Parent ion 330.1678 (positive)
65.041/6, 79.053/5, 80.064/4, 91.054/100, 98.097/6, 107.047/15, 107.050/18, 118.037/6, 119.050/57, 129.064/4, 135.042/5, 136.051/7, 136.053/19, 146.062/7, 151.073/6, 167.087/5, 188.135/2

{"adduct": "[M+Na]+", "formula": "C17H25NO4", "diagnostic_ions": "91.054 = benzyl/tropylium", "rdbe": "6", "smiles": "COCC(=O)NC(C)c1ccc(OC2CCCC2)c(OC)c1", "instrument": "Bruker timsTOF Pro 2", "collision_energy": "60 eV", "ccs": "185.8"}
